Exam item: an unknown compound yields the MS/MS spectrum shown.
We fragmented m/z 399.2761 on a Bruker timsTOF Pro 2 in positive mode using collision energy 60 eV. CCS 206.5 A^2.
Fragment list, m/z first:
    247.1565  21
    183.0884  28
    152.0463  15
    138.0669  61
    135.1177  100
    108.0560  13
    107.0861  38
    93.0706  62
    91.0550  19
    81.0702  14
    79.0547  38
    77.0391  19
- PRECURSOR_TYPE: [M+H]+
- Which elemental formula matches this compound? C23H34N4O2
- Structural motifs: amide, pyrazole
- Deduced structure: CN(C(=O)c1cnn(CC(=O)NC2CCCCC2)c1)C1C2CC3CC(C2)CC1C3
- Name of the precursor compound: N-(adamantan-2-yl)-1-[(cyclohexylcarbamoyl)methyl]-N-methyl-1H-pyrazole-4-carboxamide
